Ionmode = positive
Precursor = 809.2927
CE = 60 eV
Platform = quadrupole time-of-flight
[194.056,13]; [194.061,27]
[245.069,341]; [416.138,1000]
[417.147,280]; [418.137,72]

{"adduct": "[2M+Na]+", "formula": "C22H23N3O2S", "fragments": "245.069 C14H10N2NaO+", "smiles": "O=C(CSc1nc2ccccc2c(=O)n1-c1ccccc1)NC1CCCCC1", "name": "N-cyclohexyl-2-[(4-oxo-3-phenyl-3,4-dihydroquinazolin-2-yl)sulfanyl]acetamide"}
